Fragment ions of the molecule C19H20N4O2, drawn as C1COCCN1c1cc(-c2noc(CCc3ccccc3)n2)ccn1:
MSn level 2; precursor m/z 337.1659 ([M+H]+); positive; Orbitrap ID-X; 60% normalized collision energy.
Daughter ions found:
abundant, 30-100%: 146.071 [C8H8N3+],162.066 [C8H8N3O+],202.085 [C10H10N4O+]. less abundant, 5-30%: 161.082 [C8H9N4+],190.097,206.092,246.111 [C12H14N4O2+],293.140 [C17H17N4O+].
